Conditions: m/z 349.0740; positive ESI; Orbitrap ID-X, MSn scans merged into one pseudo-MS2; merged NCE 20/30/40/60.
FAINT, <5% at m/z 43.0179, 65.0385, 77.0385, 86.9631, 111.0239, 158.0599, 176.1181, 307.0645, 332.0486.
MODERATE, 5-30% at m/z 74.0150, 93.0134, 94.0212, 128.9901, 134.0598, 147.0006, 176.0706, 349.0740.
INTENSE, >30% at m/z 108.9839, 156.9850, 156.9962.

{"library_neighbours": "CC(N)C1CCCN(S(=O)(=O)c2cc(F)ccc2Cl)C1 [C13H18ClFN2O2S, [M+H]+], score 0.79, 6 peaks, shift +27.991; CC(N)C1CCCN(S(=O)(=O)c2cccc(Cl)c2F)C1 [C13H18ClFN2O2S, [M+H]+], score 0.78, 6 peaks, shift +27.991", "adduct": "[M+H]+", "formula": "C17H14ClFN2O3", "smiles": "Cc1noc(C)c1-c1ccc(CNC(=O)c2c(F)cccc2Cl)o1"}
